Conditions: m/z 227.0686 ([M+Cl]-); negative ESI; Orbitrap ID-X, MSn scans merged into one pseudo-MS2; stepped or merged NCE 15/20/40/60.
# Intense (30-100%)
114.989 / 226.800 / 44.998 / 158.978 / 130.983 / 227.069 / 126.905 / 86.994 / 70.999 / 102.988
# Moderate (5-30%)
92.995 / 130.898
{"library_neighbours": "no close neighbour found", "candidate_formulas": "C8H16O5 (-3.0 ppm), C9H17FOS (+4.1 ppm)", "formula": "C8H16O5", "smiles": "CC(O)CC1OCC(O)C(O)C1O", "name": "Pro-xylane"}
